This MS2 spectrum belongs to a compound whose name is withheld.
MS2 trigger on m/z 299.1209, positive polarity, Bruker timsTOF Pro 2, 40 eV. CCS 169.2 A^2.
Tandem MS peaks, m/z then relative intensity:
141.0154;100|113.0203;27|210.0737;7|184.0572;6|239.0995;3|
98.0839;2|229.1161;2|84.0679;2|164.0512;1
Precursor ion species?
[M+H]+
State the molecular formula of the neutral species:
C14H16F2N2O3
What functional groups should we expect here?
amide, methoxy, benzene ring, piperazine, aryl fluoride
Propose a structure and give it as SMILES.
COCC(=O)N1CCN(C(=O)c2cc(F)cc(F)c2)CC1
